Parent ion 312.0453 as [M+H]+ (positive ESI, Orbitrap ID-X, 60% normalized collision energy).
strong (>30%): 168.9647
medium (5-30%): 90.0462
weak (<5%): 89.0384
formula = C11H14BrN5O
smiles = n1c(C(O)CNCc2ccc(Br)cc2)nnn1C
